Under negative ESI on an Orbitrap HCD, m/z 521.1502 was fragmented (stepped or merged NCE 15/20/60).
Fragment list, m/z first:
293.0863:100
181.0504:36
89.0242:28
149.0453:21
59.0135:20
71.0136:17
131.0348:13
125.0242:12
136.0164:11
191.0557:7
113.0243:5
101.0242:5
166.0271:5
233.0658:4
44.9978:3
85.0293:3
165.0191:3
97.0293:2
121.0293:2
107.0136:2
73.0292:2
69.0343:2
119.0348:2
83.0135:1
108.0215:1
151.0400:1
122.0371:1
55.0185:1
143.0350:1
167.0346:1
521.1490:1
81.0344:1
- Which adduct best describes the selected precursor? [M+HCOO]-
- Formula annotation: C20H28O13
- Which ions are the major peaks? 293.0863 C11H17O9-, 181.0504 C9H9O4-, 149.0453 C5H9O5-, 89.0242 C3H5O3-, 59.0135 C2H3O2-
- Based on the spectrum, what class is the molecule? Organic oxygen compounds > Organooxygen compounds > Carbohydrates and carbohydrate conjugates
- Output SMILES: COC(=O)c1ccc(OC)cc1OC1OC(COC2OCC(O)C(O)C2O)C(O)C(O)C1O
- Chemical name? Primeverin
